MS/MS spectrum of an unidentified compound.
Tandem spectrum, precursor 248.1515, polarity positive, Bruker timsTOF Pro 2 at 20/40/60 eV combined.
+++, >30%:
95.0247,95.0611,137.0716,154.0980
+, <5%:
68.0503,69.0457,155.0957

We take [M+H]+, so the intact neutral weighs 248.1515 - 1.0073 = 247.1442 Da.
The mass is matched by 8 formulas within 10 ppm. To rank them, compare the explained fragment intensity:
C9H18FN5O2 -0.9 ppm, 100%
C12H17N5O +3.7 ppm, 99%
C10H22N3O2P -3.0 ppm, 49%
Result: C12H17N5O (+3.7 ppm, RDBE 7). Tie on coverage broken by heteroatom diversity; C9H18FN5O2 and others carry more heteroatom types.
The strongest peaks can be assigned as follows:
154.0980 C7H12N3O+, loss of C5H6N2
137.0716 C7H9N2O+, loss of C5H9N3
95.0611 C5H7N2+, loss of C7H11N3O
95.0247 C4H3N2O+, loss of C8H15N3
Assign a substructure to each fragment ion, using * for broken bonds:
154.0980 *NC(=O)c1ccn(C(C)C)n1
137.0716 *C(=O)c1ccn(C(C)C)n1
95.0611 *C(C)c1cc[nH]n1
95.0247 *C(=O)c1ccn(*)n1
What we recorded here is 1-(propan-2-yl)-N-[1-(1H-pyrazol-3-yl)ethyl]-1H-pyrazole-3-carboxamide, with formula C12H17N5O and SMILES CC(C)n1ccc(C(=O)NC(C)c2cc[nH]n2)n1.
